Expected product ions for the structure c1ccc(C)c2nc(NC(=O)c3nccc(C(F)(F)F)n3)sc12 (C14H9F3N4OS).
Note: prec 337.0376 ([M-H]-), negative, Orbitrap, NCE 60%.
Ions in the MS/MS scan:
77.0139 : 100%;
50.0030 : 75%;
147.0167 : 22%;
68.9951 : 20%;
309.0416 : 13%;
120.0060 : 9%;
41.9980 : 8%;
57.9751 : 8%
